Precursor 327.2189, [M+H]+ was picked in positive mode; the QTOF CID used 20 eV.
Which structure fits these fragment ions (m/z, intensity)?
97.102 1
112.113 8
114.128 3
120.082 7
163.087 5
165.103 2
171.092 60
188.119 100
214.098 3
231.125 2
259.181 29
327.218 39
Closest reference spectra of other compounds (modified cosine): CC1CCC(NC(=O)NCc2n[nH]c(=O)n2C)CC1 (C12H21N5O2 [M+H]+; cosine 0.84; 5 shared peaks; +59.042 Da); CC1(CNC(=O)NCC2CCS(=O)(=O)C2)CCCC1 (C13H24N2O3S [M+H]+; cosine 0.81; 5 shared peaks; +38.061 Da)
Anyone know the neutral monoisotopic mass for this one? 326.2107
Formula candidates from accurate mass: C16H27FN4O2 (-0.6 ppm), C19H26N4O (+2.9 ppm), C15H32ClFN2O2 (-6.2 ppm); 19 CHNOPSFCl formulas within 10 ppm
Which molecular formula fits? C19H26N4O
Formula, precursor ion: C19H27N4O+
Which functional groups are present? urea, benzene ring, pyrazole
Proposed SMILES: CC1(C)CCCC1NC(=O)NCc1cccc(Cn2cccn2)c1
Name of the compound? 3-(2,2-dimethylcyclopentyl)-1-({3-[(1H-pyrazol-1-yl)methyl]phenyl}methyl)urea
